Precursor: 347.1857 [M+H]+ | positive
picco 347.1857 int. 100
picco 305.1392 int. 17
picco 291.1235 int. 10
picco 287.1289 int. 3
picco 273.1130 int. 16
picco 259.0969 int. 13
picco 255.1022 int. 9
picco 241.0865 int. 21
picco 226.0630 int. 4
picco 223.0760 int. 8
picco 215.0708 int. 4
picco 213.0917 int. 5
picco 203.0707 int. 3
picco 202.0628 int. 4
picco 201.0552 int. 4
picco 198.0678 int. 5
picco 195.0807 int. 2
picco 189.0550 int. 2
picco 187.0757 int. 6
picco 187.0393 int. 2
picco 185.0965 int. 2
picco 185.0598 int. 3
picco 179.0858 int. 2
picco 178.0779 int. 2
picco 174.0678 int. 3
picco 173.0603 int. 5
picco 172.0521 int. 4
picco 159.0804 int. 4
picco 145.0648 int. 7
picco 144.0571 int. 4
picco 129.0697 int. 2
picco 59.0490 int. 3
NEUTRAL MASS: 346.1780
FORMULA: C20H26O5
FRAGMENTS: 305.1392 C17H21O5+, 273.1130 C16H17O4+, 259.0969 C15H15O4+, 255.1022 C16H15O3+, 241.0865 C15H13O3+
CLASS: Phenylpropanoids and polyketides > Coumarins and derivatives
GROUPS: alcohol, methoxy, benzene ring
NAME: Swietenocoumarin I
SMILES: C=CC(C)(C)c1cc2cc(CC(O)C(C)(C)O)c(OC)cc2oc1=O
INSTRUMENT: Orbitrap ID-X
COLLISION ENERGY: merged NCE 20/45/60
